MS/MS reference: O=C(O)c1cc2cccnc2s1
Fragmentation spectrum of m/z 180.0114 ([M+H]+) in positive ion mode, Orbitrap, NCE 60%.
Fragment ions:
136.0214	999	C7H6NS+
92.0492	463
109.0104	445
65.0383	386
134.0058	96	C7H4NS+
152.0164	76	C7H6NOS+
68.9790	66
96.0441	60
180.0115	29	C8H6NO2S+
78.0336	26
104.0493	25
106.9948	23
